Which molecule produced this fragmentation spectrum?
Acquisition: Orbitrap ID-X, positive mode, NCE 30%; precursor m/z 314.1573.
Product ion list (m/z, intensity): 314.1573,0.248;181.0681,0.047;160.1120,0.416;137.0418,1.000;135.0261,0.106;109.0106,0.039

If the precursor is [M+H]+, then M = 314.1573 - 1.0073 = 313.1500 Da.
Mass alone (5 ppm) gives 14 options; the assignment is C19H23NOS, error 0.0 ppm, RDBE 9.
Main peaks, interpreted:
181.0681 C10H13OS+, loss of C9H11N
160.1120 C11H14N+, loss of C8H10OS
137.0418 C8H9S+, loss of C11H15NO
135.0261 C8H7S+, loss of C11H17NO
109.0106 C6H5S+, loss of C13H19NO
Compound: 2-(3,4-dihydro-2(1H)-isoquinolinyl)ethyl 2-(phenylsulfanyl)ethyl ether. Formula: C19H23NOS. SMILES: c1ccc(SCCOCCN2CCc3ccccc3C2)cc1.
